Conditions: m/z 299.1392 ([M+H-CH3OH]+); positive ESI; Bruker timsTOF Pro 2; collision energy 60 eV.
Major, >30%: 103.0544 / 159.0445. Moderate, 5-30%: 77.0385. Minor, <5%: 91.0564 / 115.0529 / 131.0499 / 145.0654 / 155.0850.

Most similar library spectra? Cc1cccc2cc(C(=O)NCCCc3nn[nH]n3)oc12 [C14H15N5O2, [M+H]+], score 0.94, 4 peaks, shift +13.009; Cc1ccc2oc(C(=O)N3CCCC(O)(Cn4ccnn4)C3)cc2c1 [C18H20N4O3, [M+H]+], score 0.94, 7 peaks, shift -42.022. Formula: C18H22N2O4. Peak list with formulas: 159.0445 C10H7O2+; 103.0544 C8H7+; 77.0385 C6H5+. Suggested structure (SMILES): c12oc(C(=O)N3CCCC3(COC)C(=O)NC)cc1cccc2C.
